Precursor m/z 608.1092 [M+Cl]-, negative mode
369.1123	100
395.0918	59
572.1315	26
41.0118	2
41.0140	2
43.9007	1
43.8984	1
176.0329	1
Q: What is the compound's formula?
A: C25H22F3N7O4S
Q: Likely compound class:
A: Organonitrogen compounds / Amines
Q: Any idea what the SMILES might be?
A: CN(c1ccc(NC(=O)Nc2ccc(OC(F)(F)F)cc2)cc1)c1ccnc(Nc2cccc(S(N)(=O)=O)c2)n1
Q: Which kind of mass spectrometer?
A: Orbitrap ID-X
Q: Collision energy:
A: 20% (normalized)
